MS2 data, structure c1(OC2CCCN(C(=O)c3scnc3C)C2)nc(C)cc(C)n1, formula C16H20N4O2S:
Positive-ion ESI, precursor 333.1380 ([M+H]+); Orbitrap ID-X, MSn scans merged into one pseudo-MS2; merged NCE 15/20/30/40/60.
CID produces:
44.9793 <0.21>, 70.9949 <0.38>, 98.0058 <0.32> "C4H4NS+", 125.0708 <0.05> "C6H9N2O+", 126.0006 <1.00> "C5H4NOS+", 209.0744 <0.58> "C10H13N2OS+", 333.1402 <0.04>
